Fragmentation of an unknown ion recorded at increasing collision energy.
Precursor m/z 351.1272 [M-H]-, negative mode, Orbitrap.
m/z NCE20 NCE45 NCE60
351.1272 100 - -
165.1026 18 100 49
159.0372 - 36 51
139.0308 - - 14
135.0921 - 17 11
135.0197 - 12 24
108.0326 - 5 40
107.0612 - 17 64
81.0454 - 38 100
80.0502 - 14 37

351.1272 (C16H17F2N4O3-) dominates at low energy and 81.0454 (C4H5N2-) at high energy.
1. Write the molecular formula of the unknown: C16H18F2N4O3
2. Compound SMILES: Cc1c(C(=O)Nc2ccc(OC(F)F)nc2)cnn1C1CCOCC1
